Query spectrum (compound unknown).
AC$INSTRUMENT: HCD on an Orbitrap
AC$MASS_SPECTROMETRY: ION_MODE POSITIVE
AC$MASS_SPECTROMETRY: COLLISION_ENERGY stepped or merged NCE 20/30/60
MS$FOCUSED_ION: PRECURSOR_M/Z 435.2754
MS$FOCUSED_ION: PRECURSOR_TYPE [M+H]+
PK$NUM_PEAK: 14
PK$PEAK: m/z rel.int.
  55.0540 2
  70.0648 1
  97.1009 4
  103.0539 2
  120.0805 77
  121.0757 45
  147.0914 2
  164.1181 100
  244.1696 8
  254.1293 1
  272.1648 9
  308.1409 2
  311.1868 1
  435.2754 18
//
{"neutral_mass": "434.2682", "precursor_ion": "C26H35N4O2+", "formula": "C26H34N4O2", "smiles": "O=C(CC1CCCCC1)NC(Cc1ccccc1)C(=O)N1CCN(c2ccccn2)CC1", "name": "2-CYCLOHEXYL-N-{1-OXO-3-PHENYL-1-[4-(PYRIDIN-2-YL)PIPERAZIN-1-YL]PROPAN-2-YL}ACETAMIDE"}
